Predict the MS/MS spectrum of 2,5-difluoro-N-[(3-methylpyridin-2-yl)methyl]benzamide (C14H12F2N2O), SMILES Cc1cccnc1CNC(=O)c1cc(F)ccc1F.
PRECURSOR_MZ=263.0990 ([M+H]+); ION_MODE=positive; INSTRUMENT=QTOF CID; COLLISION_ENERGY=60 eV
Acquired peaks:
+++ (>30%) | 113.0202 141.0186
++ (5-30%) | 77.0392 79.0546 106.0657
+ (<5%) | 93.0136
